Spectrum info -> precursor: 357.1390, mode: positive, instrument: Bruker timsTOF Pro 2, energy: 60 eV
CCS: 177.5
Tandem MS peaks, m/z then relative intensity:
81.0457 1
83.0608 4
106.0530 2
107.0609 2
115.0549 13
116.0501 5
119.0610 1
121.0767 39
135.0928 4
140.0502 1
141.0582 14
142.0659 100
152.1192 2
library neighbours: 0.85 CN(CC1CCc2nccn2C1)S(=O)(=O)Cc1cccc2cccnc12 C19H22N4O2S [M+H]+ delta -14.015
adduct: [M+H]+
formula: C18H20N4O2S
fragments: 142.0659 C10H8N+; 141.0582 C10H7N+; 135.0928 C8H11N2+; 121.0767 C7H9N2+; 116.0501 C8H6N+
smiles: c1ccc2cccc(CS(=O)(=O)NCC3CCn4ccnc4C3)c2n1
